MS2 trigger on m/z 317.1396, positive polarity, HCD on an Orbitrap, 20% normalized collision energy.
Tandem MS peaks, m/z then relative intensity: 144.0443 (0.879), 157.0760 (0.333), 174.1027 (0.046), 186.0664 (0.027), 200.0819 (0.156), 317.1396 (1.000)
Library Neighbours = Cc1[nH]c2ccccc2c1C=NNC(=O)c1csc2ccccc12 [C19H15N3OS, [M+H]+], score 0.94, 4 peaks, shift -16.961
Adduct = [M+H]+
Formula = C19H16N4O
Fragments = 200.0819 C11H10N3O+; 174.1027 C10H12N3+; 157.0760 C10H9N2+; 144.0443 C9H6NO+
Rdbe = 14
Smiles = Cn1cc(C=NNC(=O)c2cccc3cc[nH]c23)c2ccccc21
